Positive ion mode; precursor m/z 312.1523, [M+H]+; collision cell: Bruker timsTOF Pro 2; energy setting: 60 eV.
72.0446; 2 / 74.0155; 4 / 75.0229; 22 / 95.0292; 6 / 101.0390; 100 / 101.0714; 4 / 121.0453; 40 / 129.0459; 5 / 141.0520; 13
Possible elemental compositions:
C15H19F2N3O2 (+1.6 ppm), C12H20F3N3O3 (-2.1 ppm), C9H22ClN7O3 (-7.2 ppm); 26 CHNOPSFCl formulas within 10 ppm
Give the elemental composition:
C15H19F2N3O2
Compute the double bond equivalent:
7
Identify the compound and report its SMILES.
c1(F)ccc(F)c(C(C)N(C)CC(=O)N2CCNC(=O)C2)c1
Compound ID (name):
4-(2-{[1-(2,5-difluorophenyl)ethyl](methyl)amino}acetyl)piperazin-2-one
